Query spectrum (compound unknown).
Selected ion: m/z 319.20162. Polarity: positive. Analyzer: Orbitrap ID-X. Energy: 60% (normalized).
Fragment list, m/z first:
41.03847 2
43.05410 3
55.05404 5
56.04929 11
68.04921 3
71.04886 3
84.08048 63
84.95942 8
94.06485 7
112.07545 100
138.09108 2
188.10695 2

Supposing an [M+H]+ ion, M works out to 319.20162 - 1.0073 = 318.1943 Da.
Formula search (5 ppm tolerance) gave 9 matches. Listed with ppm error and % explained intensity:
C18H26N2O3 0.0 ppm, 96%
C11H26N8OS -2.2 ppm, 95%
C13H27ClN6O +2.7 ppm, 95%
C11H23FN8O2 +4.9 ppm, 96%
Tied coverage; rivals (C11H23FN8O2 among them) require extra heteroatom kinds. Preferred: C18H26N2O3, 0.0 ppm, RDBE 7.
Product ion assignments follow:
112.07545 C6H10NO+, loss of C12H17NO2
94.06485 C6H8N+, loss of C12H19NO3
84.08048 C5H10N+, loss of C13H17NO3; tetrahydropyridinium (piperidine type)
71.04886 C4H7O+, loss of C14H20N2O2
56.04929 C3H6N+, loss of C15H21NO3
55.05404 C4H7+, loss of C14H20N2O3
What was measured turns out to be CCCC(=O)N1CCC(C(=O)Nc2ccc(OCC)cc2)CC1, i.e. C18H26N2O3.
